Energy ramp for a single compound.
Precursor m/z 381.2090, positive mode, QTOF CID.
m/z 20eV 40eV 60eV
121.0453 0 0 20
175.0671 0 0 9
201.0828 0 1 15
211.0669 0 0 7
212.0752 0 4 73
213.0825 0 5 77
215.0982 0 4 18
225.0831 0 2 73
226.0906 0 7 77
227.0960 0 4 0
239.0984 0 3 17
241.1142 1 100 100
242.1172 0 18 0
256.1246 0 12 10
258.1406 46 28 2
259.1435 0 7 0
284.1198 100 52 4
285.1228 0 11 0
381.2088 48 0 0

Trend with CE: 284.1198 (C16H15FN3O+) dominant early, 241.1142 (C15H14FN2+) dominant late.
Q: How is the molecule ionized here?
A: [M+H]+
Q: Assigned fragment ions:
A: 284.1198 C16H15FN3O+; 258.1406 C15H17FN3+; 256.1246 C15H15FN3+; 241.1142 C15H14FN2+; 239.0984 C15H12FN2+; 226.0906 C14H11FN2+; 225.0831 C14H10FN2+; 215.0982 C13H12FN2+
Q: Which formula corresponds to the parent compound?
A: C22H25FN4O
Q: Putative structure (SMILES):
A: c1cc(F)ccc1-c1ccnc(C2CCN(C(=O)NC3CC=CCC3)CC2)n1
